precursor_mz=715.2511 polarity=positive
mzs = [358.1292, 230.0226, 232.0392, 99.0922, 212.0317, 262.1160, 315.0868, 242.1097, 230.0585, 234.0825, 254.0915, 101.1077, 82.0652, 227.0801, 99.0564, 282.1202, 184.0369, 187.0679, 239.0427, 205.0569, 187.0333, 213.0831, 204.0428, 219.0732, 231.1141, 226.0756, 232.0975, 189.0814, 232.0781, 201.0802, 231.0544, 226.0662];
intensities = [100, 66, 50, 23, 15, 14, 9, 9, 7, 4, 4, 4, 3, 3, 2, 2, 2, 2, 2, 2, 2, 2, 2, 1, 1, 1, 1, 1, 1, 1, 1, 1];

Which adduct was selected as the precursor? [2M+H]+. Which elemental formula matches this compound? C15H15F4N5O. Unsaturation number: 9. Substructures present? amide, secondary amine, benzene ring, trifluoromethyl, aryl fluoride. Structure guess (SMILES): c1(C(=O)N2CCCNCC2)nnn(-c2ccccc2F)c1C(F)(F)F. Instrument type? Bruker timsTOF Pro 2. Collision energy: 60 eV. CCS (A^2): 252.8.
